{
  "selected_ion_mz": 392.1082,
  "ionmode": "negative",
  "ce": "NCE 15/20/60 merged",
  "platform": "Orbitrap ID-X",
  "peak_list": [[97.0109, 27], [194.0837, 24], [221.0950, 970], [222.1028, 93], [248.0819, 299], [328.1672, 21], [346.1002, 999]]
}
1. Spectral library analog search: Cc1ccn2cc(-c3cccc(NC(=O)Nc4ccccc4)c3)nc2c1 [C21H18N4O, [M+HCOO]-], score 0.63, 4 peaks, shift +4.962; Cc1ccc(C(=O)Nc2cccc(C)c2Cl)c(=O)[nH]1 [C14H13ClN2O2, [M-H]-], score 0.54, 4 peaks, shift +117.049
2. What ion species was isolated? [M+HCOO]-
3. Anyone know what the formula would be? C20H17N3OS
4. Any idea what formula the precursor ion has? C21H18N3O3S-
5. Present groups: amide; benzene ring; thiophene; imidazole
6. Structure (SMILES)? Cc1ccc2nc(-c3ccc(NC(=O)Cc4cccs4)cc3)[nH]c2c1
